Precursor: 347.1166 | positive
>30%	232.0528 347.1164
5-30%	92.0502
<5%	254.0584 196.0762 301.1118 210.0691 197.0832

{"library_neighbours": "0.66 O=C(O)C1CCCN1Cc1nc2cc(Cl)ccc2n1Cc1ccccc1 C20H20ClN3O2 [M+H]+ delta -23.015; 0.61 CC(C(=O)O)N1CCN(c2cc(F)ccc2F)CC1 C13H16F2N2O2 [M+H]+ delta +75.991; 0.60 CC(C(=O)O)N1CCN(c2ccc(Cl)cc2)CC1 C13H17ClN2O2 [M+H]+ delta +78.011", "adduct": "[M+H]+", "formula": "C18H19ClN2O3", "fragments": "254.0584 C12H13ClNO3+; 232.0528 C13H11ClNO+; 92.0502 C6H6N+", "smiles": "O=C(O)C1CCCN1Cc1cc(Cl)ccc1OCc1cccnc1", "instrument": "Bruker timsTOF Pro 2", "collision_energy": "20 eV"}
